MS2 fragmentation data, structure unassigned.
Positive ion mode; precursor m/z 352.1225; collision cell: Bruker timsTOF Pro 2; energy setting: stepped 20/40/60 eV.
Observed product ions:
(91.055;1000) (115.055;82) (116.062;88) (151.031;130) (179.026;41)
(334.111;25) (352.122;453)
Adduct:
[M+H]+
Neutral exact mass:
351.1138
What's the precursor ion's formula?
C20H19ClN3O+
Fragment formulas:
151.031 C9H8Cl+; 116.062 C9H8+; 91.055 C7H7+
Label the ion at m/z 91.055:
C7H7+
Anyone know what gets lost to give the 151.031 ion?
C11H11N3O
Which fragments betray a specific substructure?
91.055 = benzyl/tropylium
Neutral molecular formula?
C20H18ClN3O
Compute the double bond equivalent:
13
Which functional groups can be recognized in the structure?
amide, benzene ring, pyrazole, aryl chloride
Propose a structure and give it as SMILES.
O=C(Nc1ccnn1Cc1ccccc1)C1(c2cccc(Cl)c2)CC1
Compound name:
N-(1-benzyl-1H-pyrazol-5-yl)-1-(3-chlorophenyl)cyclopropane-1-carboxamide
